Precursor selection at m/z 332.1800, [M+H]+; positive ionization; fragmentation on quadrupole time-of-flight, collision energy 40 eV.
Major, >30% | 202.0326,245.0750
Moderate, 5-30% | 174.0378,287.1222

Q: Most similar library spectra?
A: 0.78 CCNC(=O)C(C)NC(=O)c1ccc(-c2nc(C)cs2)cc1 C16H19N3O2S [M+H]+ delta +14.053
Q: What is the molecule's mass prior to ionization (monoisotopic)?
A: 331.1718
Q: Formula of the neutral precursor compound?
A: C18H25N3OS
Q: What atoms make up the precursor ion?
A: C18H26N3OS+
Q: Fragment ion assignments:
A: 287.1222 C16H19N2OS+, 245.0750 C13H13N2OS+, 202.0326 C11H8NOS+, 174.0378 C10H8NS+
Q: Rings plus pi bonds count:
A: 8
Q: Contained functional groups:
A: amide, tertiary amine, benzene ring, thiazole
Q: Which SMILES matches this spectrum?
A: C(CN(C(=O)c1ccc(-c2nc(C)cs2)cc1)C(C)C)N(C)C
